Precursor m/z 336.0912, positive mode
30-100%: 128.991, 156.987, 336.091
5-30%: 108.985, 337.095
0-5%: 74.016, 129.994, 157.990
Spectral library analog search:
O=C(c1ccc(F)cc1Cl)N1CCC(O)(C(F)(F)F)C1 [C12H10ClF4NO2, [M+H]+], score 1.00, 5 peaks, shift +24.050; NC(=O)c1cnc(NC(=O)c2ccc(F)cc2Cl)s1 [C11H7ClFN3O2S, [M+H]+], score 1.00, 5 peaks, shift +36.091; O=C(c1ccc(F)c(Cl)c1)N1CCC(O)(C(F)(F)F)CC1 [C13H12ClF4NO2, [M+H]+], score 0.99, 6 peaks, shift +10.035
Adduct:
[M+H]+
Which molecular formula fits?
C16H15ClFN3O2
Fragment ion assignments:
156.987 C7H3ClFO+, 128.991 C6H3ClF+
Substructures:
amide, benzene ring, pyrrolidine, aryl fluoride, aryl chloride
Enter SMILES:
o1nc(C2CC2)nc1C1CCN(C(=O)c2ccc(Cl)c(F)c2)C1
Which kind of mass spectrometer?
Bruker timsTOF Pro 2
Which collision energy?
20/40/60 eV combined
Collision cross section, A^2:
175.4
